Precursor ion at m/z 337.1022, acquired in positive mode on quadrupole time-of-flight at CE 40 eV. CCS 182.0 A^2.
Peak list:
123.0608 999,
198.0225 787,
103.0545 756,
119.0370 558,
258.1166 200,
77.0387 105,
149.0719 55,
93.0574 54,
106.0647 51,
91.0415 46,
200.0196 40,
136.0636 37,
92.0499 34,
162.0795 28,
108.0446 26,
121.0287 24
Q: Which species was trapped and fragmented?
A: [M+H]+
Q: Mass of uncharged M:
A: 336.0944
Q: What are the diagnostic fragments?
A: 77.0387 = phenyl
Q: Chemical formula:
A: C16H17FN2O3S
Q: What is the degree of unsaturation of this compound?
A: 9
Q: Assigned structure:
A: CS(=O)(=O)Nc1ccc(C(=O)NCCc2ccccc2F)cc1
